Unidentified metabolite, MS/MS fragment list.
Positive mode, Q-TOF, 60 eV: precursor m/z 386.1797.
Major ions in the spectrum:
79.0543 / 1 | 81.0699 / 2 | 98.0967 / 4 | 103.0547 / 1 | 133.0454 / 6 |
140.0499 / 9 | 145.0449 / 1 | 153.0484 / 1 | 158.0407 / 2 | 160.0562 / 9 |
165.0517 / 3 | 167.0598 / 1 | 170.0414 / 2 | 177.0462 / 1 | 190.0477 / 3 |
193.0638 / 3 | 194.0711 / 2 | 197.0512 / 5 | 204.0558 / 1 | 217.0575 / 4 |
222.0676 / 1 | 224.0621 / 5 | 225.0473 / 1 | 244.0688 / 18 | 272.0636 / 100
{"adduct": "[M+H]+", "fragments": "272.0636 C14H8F2N3O+; 244.0688 C13H8F2N3+; 224.0621 C13H7FN3+; 98.0967 C6H12N+", "formula": "C20H21F2N5O", "groups": "amide; primary amine; benzene ring; piperidine; pyrazole; pyrimidine", "smiles": "NCC1CCCCN1C(=O)c1cnn2c(-c3ccccc3)cc(C(F)F)nc12", "name": "1-[(2S)-1-[5-(difluoromethyl)-7-phenylpyrazolo[1,5-a]pyrimidine-3-carbonyl]piperidin-2-yl]methanamine"}
